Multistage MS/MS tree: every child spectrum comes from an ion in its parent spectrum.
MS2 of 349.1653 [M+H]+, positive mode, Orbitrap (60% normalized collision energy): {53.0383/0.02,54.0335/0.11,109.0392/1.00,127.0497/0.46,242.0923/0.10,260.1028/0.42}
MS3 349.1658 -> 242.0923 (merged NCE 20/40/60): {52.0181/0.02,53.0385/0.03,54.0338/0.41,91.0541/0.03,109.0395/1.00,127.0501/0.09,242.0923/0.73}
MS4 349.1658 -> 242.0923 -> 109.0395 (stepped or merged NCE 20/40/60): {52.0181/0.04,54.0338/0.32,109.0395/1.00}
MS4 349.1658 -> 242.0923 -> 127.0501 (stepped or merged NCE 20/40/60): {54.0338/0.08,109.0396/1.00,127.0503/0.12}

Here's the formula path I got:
C20H21N4O2+ -(C7H9N)-> C13H12N3O2+ -(C8H7NO)-> C5H5N2O+
- Neutral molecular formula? C20H20N4O2
- Elucidated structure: Cc1ccccc1NC(=O)c1cc(C(=O)Nc2ccccc2C)n(C)n1
